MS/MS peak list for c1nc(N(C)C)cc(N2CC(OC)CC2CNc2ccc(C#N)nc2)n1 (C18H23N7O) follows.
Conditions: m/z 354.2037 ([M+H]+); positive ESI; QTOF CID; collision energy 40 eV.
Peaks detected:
abundant	163.099 [C8H11N4+]; 203.130 [C11H15N4+]; 235.156 [C12H19N4O+]
less abundant	151.099 [C7H11N4+]; 179.094 [C8H11N4O+]; 194.117; 354.206 [C18H24N7O+]
low abundance	95.061 [C5H7N2+]; 149.082 [C7H9N4+]; 165.113 [C8H13N4+]; 177.114 [C9H13N4+]; 184.088 [C11H10N3+]; 189.114 [C10H13N4+]; 191.130 [C10H15N4+]; 322.179 [C17H20N7+]
Collision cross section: 175.5
